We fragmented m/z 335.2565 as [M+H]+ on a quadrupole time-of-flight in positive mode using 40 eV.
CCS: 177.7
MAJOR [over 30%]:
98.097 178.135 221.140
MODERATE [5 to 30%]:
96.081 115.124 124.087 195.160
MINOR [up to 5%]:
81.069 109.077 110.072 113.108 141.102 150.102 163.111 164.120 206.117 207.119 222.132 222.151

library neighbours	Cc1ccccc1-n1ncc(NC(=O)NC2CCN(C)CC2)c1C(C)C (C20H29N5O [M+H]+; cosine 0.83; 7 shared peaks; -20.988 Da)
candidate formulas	C19H33F3O (+2.6 ppm), C17H30N6O (+3.3 ppm), C19H36F2S (-4.1 ppm), C21H34O3 (-4.7 ppm), C19H39ClS (+9.3 ppm); 13 CHNOPSFCl formulas within 10 ppm
formula	C17H30N6O
fragments	221.140 C11H17N4O+; 195.160 C10H19N4+; 178.135 C10H16N3+; 115.124 C6H15N2+; 98.097 C6H12N+
smiles	Cc1cc(N2CCCC(NC(=O)N3CCCCC3CN)C2)n(C)n1
